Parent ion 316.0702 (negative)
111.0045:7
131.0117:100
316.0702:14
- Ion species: [M-H]-
- Give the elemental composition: C16H10F3N3O
- Predicted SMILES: O=C(Nc1ccnn1-c1ccccc1)c1c(F)cc(F)cc1F
- Which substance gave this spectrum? 2,4,6-trifluoro-N-(1-phenyl-1H-pyrazol-5-yl)benzamide
- MS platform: Bruker timsTOF Pro 2
- Which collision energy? 20 eV
- CCS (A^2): 166.8
